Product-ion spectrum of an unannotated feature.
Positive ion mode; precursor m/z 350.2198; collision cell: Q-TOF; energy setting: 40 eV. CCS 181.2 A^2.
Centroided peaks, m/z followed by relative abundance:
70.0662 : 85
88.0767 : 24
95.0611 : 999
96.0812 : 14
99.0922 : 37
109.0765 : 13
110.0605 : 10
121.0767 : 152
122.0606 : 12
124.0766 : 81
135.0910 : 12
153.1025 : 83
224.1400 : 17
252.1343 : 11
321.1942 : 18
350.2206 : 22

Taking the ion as [M+H]+, the neutral mass is 350.2198 - 1.0073 = 349.2125 Da.
18 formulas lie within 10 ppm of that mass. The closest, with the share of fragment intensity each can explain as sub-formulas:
C14H28FN5O4 0.0 ppm, 99%
C17H27N5O3 +3.2 ppm, 100%
C11H28N9O2P +6.2 ppm, 100%
C12H25F2N9O -7.1 ppm, 99%
C22H27N3O -8.3 ppm, 98%
Coverage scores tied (C17H27N5O3, C11H28N9O2P); formula set to C17H27N5O3 (+3.2 ppm, RDBE 7).
Working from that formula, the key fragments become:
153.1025 C8H13N2O+, loss of C9H15N3O2
124.0766 C7H10NO+, loss of C10H18N4O2
121.0767 C7H9N2+, loss of C10H19N3O3
95.0611 C5H7N2+, loss of C12H21N3O3
70.0662 C4H8N+, loss of C13H20N4O3; pyrrolinium (proline/pyrrolidine immonium)
The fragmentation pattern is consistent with COCCN(Cc1ccnn1C)C(=O)C1CC(=O)N(C2CN(C)C2)C1, formula C17H27N5O3.
